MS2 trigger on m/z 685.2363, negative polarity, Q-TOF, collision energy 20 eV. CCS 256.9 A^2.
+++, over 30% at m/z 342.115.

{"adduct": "[2M-H]-", "formula": "C19H18FNO4", "precursor_ion": "C38H35F2N2O8-", "fragments": "342.115 C19H17FNO4-", "smiles": "Cc1cc(CNC(=O)C2(C(=O)O)CC2)ccc1Oc1ccc(F)cc1"}
